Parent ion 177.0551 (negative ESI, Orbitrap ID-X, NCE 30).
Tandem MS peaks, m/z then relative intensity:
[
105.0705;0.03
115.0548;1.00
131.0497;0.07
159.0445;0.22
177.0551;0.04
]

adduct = [M-H]-
neutral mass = 178.0630
candidate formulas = C5H11ClN4O (+1.3 ppm), C8H12F2S (-2.3 ppm), C10H10O3 (-3.5 ppm)
formula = C10H10O3
rdbe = 6
smiles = O=C(O)C1(O)Cc2ccccc2C1
